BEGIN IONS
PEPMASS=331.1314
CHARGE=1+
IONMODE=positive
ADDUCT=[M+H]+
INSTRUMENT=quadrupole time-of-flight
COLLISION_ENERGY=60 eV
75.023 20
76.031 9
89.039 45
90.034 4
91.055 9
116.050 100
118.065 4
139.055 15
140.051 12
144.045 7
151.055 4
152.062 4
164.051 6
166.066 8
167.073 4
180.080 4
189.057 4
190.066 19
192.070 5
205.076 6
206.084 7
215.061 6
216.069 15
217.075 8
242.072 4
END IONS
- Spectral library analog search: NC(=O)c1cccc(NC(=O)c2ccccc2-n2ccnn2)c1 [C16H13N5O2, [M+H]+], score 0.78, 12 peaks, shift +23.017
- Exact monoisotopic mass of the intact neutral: 330.1229
- Which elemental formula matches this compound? C18H14N6O
- Give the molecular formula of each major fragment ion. 242.072 C16H8N3+; 180.080 C13H10N+; 167.073 C12H9N+; 166.066 C12H8N+; 164.051 C12H6N+; 89.039 C7H5+; 76.031 C6H4+; 75.023 C6H3+
- The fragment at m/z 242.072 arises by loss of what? C2H7N3O
- What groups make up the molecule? amide, benzene ring, pyrazole
- Give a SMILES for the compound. n1nccn1-c1cccc(C(=O)Nc2cccc(-n3cccn3)c2)c1
